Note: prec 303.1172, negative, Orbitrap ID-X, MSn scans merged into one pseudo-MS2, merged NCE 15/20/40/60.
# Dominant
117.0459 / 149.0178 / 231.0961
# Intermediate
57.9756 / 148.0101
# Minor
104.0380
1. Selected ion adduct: [M-H]-
2. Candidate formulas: C16H20N2O2S (-0.2 ppm), C11H23F2O5P (-2.1 ppm), C24H16 (-2.4 ppm); 23 CHNOPSFCl formulas within 5 ppm
3. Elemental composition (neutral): C16H20N2O2S
4. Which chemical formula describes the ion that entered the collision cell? C16H19N2O2S-
5. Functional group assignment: carboxylic acid; thioether; benzene ring; imidazole
6. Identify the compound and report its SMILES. O=C(O)CCSc1nc2ccccc2n1C1CCCCC1
